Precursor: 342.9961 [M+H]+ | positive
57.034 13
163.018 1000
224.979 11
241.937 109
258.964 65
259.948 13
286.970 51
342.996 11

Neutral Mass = 341.9883
Formula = C12H12BrClN4O
Fragments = 286.970 C9H9BrClN4+
Smiles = c1(-n2cc(CNC(=O)CC)nn2)ccc(Br)cc1Cl
Instrument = Orbitrap ID-X
Collision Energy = NCE 30
